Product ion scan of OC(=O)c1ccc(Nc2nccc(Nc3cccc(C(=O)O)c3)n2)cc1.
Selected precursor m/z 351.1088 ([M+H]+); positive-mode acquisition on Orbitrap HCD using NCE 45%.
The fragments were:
strong (>30%): 189.065 305.103 333.098
medium (5-30%): 261.113 277.108 307.118 334.082 351.108
weak (<5%): 162.055 196.050 259.098 290.092
